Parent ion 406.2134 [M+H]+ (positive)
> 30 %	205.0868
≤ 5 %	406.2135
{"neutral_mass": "405.2052", "candidate_formulas": "C24H27N3O3 (+2.2 ppm), C22H24FN7 (-3.9 ppm), C18H32ClN3O5 (+7.6 ppm), C29H27NO (-7.8 ppm); 82 CHNOPSFCl formulas within 10 ppm", "formula": "C24H27N3O3", "fragments": "205.0868 C12H13O3+", "smiles": "C=CCc1cc(C(=O)N2CCN(Cc3ccc(C#N)cc3)CC2)cc(OC)c1OC", "instrument": "Bruker timsTOF Pro 2", "collision_energy": "20 eV", "ccs": "212.5"}
